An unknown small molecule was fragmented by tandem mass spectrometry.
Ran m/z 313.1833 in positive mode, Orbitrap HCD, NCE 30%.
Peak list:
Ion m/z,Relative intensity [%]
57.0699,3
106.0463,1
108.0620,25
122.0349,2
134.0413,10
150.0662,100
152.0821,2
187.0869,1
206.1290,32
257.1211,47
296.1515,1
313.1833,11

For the [M+H]+ case the neutral comes to 313.1833 - 1.0073 = 312.1760 Da.
5 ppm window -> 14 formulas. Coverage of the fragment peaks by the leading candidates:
C17H28O3S +0.3 ppm, 22%
C15H22F2N4O -0.5 ppm, 99%
C10H20N10O2 -3.4 ppm, 48%
The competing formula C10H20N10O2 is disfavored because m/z 206.1290, explained by C15H22F2N4O as C11H16N3O+, is not a subformula ion of it.
Consensus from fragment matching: C15H22F2N4O (-0.5 ppm error, RDBE 6).
MS2 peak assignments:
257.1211 C11H15F2N4O+, loss of C4H8
206.1290 C11H16N3O+, loss of C4H7F2N
150.0662 C7H8N3O+, loss of C8H15F2N
134.0413 C5H6F2NO+, loss of C10H17N3
108.0620 C4H8F2N+, loss of C11H15N3O
On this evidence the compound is N-[1-(butan-2-yl)-5-cyclopropyl-1H-pyrazol-4-yl]-3,3-difluoropyrrolidine-1-carboxamide (C15H22F2N4O), SMILES CCC(C)n1ncc(NC(=O)N2CCC(F)(F)C2)c1C1CC1.
